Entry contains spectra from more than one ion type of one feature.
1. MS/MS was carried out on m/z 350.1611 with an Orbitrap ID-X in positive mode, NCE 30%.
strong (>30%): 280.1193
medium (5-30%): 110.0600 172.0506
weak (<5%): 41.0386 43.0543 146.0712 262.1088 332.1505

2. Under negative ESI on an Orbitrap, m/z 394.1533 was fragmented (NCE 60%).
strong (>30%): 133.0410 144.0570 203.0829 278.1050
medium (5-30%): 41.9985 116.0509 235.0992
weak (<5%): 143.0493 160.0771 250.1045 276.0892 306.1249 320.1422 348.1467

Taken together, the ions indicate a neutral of 349.1538 from 350.1611 as [M+H]+; 349.1551 from 394.1533 as [M+HCOO]-.
Composition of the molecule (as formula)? C19H19N5O2. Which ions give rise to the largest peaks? from the [M+HCOO]- precursor, 278.1050 C15H12N5O-, 203.0829 C11H11N2O2-, 144.0570 C8H6N3-, 133.0410 C7H5N2O-, 116.0509 C8H6N-. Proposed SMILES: CC(C)C(=O)Nc1cccc(NC(=O)c2cccc(-c3ncn[nH]3)c2)c1.
